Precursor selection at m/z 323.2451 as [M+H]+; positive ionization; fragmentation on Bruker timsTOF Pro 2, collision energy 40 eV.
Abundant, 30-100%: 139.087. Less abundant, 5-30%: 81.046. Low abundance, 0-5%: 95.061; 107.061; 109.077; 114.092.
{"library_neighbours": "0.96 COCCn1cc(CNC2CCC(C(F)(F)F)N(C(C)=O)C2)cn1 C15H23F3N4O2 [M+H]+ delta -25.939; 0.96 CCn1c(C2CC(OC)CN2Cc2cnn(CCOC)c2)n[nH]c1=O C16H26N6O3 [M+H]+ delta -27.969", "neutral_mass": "322.2369", "formula": "C17H30N4O2", "fragments": "139.087 C7H11N2O+; 81.046 C4H5N2+", "rdbe": "5", "smiles": "C(Cn1cc(CN2CC(OC)CC2CN2CCCC2)cn1)OC"}
